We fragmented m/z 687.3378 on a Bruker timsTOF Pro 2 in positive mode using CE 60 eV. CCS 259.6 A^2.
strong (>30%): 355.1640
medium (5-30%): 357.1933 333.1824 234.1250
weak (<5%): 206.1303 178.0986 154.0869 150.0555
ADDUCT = [2M+Na]+
NEUTRAL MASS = 332.1736
FORMULA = C18H24N2O4
FRAGMENTS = 355.1640 C18H24N2NaO4+, 154.0869 C8H12NO2+
SMILES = O=C(NCCC1COc2ccccc2O1)N1CC2(CCOCC2)C1
